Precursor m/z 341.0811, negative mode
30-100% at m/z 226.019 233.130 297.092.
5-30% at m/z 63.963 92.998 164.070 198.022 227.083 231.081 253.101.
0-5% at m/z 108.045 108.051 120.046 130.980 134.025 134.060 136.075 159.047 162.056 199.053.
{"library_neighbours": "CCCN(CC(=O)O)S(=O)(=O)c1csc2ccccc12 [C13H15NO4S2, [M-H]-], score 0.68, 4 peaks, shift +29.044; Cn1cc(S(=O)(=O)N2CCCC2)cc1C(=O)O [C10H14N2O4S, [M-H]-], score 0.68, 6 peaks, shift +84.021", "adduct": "[M-H]-", "formula": "C14H18N2O6S", "fragments": "297.092 C13H17N2O4S-, 253.101 C12H17N2O2S-, 226.019 C9H8NO4S-", "neutral_losses": "CO2 (carbon dioxide) to 297.092", "smiles": "O=C(O)c1ccc(S(=O)(=O)N2CCCC2C(=O)N2CCCC2)o1", "instrument": "Bruker timsTOF Pro 2", "collision_energy": "20/40/60 eV combined", "ccs": "176.5"}
